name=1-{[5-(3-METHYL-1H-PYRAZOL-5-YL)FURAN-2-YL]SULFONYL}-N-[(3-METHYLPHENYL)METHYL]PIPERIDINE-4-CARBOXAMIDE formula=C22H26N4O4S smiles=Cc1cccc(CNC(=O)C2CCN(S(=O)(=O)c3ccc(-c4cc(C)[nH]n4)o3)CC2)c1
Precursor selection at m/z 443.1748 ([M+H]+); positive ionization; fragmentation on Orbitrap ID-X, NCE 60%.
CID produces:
79.0539,4 (C6H7+)
82.0648,5 (C5H8N+)
105.0696,100 (C8H9+)
119.0602,6 (C7H7N2+)
148.0630,2 (C8H8N2O+)
161.0708,2
163.0502,15
211.0175,3 (C8H7N2O3S+)
